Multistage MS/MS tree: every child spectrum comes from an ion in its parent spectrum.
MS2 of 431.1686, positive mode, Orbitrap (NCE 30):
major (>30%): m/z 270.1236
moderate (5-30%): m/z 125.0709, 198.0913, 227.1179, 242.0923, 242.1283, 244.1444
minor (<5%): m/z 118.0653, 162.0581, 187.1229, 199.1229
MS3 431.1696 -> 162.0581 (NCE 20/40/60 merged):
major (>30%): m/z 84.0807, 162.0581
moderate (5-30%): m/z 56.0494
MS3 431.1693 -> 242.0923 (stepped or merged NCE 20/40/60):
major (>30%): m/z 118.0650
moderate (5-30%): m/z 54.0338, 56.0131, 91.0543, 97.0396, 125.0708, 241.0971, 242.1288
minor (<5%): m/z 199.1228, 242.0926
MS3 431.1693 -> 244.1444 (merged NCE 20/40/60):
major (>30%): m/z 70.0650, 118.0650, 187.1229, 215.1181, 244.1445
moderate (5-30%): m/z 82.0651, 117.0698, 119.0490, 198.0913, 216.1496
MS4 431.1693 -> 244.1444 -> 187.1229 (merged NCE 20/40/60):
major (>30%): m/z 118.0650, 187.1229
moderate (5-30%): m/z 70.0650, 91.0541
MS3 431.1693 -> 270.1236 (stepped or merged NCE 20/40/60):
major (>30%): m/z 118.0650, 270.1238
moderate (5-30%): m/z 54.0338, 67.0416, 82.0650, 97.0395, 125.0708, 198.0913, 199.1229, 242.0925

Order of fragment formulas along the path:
C22H22F3N4O2+ -(C9H10F3N)-> C13H12N3O2+
C22H22F3N4O2+ -(C8H4F3NO)-> C14H18N3O+ -(C2H3NO)-> C12H15N2+
C22H22F3N4O2+ -(C7H6F3N)-> C15H16N3O2+
Question: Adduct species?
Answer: [M+H]+
Question: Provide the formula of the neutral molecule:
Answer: C22H21F3N4O2
Question: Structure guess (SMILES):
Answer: Cc1cccc(C2=NC3(CCN(C(=O)Nc4ccccc4C(F)(F)F)CC3)NC2=O)c1
